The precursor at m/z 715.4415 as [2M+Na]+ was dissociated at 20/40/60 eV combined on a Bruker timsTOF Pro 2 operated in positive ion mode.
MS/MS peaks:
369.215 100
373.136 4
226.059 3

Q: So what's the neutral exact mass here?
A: 346.2256
Q: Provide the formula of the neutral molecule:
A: C20H30N2O3
Q: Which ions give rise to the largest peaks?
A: 369.215 C20H30N2NaO3+
